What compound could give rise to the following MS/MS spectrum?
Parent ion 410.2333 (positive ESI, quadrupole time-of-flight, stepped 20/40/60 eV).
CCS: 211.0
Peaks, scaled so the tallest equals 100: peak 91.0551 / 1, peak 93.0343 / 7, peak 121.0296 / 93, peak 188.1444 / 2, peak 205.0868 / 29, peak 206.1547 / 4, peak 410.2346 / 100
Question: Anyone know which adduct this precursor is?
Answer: [M+H]+
Question: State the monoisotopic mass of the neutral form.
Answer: 409.2253
Question: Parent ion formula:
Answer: C25H32NO4+
Question: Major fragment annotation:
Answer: 206.1547 C13H20NO+, 205.0868 C12H13O3+, 121.0296 C7H5O2+, 93.0343 C6H5O+
Question: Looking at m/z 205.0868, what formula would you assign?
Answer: C12H13O3+
Question: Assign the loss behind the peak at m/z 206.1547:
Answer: C12H12O3
Question: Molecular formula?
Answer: C25H31NO4
Question: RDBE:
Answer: 11
Question: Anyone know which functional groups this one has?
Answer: amide; alcohol; benzene ring; piperidine
Question: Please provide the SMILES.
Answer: O=C(c1ccc(OC2CCOCC2)cc1)N1CCC(CO)(Cc2ccccc2)CC1
Question: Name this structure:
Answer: {4-benzyl-1-[4-(oxan-4-yloxy)benzoyl]piperidin-4-yl}methanol
